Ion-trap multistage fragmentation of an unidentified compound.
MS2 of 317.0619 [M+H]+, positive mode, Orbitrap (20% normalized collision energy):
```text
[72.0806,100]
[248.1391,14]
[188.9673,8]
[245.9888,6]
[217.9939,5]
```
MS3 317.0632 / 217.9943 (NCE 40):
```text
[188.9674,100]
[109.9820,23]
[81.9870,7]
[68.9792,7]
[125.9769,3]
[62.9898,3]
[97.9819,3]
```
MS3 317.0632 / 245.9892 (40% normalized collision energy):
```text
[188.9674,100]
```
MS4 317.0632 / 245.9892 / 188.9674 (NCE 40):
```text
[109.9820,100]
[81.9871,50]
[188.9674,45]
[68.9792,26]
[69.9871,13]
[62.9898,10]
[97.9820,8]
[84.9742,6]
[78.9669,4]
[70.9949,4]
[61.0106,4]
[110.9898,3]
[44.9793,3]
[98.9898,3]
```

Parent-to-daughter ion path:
C12H17N2O4S2+, minus C5H9NO gives C7H8NO3S2+
C12H17N2O4S2+, minus C4H9N gives C8H8NO4S2+, minus C2H3NO gives C6H5O3S2+
FORMULA: C12H16N2O4S2
SMILES: CS(=O)(=O)c1cc(C(=O)NCC(=O)N2CCCC2)cs1
